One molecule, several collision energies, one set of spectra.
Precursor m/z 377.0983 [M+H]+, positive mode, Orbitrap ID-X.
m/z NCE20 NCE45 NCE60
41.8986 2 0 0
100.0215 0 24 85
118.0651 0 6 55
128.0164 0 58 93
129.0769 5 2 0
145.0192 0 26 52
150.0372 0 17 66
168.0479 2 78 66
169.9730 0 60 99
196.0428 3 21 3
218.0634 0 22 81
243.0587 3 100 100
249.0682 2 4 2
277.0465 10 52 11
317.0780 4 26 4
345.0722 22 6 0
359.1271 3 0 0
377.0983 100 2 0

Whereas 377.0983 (C18H21N2O3S2+) is the most intense fragment under gentle conditions, 243.0587 (C13H11N2OS+) prevails under harsh ones.
What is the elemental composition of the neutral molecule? C18H20N2O3S2
Structure, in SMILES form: CCC(Sc1nc2c(c(=O)n1-c1ccc(C)cc1)SCC2)C(=O)OC
